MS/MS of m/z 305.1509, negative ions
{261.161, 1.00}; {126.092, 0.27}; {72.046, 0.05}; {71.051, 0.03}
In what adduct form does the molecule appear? [M-H]-
Candidate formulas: C16H22N2O4 (+0.7 ppm), C13H23FN2O5 (-3.0 ppm), C12H18N8O2 (+9.5 ppm); 24 CHNOPSFCl formulas within 10 ppm
Formula: C16H22N2O4
Identify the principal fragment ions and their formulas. 261.161 C15H21N2O2-, 126.092 C7H12NO-, 72.046 C3H6NO-
Functional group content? carboxylic acid, amide, methoxy, aniline nitrogen, benzene ring, piperidine
Q: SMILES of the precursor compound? COc1ccccc1N1CCC(NC(=O)C(C)C(=O)O)CC1
Instrument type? Bruker timsTOF Pro 2
CE: 20/40/60 eV combined
CCS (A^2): 178.8
